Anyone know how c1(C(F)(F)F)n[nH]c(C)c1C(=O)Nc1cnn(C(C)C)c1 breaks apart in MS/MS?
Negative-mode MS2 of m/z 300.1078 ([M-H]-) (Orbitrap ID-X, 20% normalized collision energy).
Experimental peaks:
Peak m/z	int
280.101	1.00
300.107	0.89
260.095	0.42
233.084	0.21
